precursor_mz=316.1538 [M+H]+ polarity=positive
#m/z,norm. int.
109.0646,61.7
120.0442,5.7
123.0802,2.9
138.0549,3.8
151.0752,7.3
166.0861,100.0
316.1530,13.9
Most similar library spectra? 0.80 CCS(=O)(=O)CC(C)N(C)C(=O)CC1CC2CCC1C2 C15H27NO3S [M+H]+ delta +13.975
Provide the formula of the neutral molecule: C18H21NO4
Resolved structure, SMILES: CCOC(=O)c1ccc(NC(=O)CCc2ccc(CC)o2)cc1
MS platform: Orbitrap ID-X
Energy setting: 15% (normalized)
